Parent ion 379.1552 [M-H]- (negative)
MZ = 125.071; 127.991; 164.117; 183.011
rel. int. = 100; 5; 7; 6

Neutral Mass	380.1615
Candidate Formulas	C15H28N2O7S (+2.0 ppm), C18H25ClN4O3 (+2.5 ppm), C17H29ClO7 (+6.0 ppm), C10H26F2N6O5S (-7.5 ppm), C14H21FN10S (-8.1 ppm); 99 CHNOPSFCl formulas within 10 ppm
Formula	C18H25ClN4O3
Smiles	CC(C)Oc1ncc(C(=O)NC(C)(C)c2noc(C(C)(C)C)n2)cc1Cl
Instrument	Bruker timsTOF Pro 2
Collision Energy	60 eV
Ccs	203.8
